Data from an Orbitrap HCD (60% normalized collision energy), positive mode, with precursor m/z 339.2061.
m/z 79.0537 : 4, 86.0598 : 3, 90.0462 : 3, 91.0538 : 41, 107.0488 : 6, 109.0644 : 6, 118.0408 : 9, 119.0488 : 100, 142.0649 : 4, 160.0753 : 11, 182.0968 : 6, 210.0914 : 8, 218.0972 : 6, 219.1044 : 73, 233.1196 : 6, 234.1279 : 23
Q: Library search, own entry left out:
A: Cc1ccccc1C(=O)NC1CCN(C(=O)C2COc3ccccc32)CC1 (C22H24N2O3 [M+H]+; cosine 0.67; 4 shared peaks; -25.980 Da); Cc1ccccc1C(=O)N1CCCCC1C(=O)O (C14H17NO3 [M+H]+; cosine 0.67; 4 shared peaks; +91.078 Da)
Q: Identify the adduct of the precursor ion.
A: [M+H]+
Q: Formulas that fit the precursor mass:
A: C13H30N4O4S (+0.1 ppm), C21H26N2O2 (-1.8 ppm), C14H26N8S (-3.8 ppm), C14H31FN4S2 (+4.2 ppm); 14 CHNOPSFCl formulas within 5 ppm
Q: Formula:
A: C21H26N2O2
Q: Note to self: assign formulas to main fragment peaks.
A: 234.1279 C17H16N+; 219.1044 C16H13N+; 160.0753 C10H10NO+; 119.0488 C8H7O+; 91.0538 C7H7+
Q: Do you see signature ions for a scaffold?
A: 91.0538 = benzyl/tropylium
Q: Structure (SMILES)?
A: C1CN(Cc2ccc(C(=O)Nc3ccccc3C(C)C)cc2)CCO1
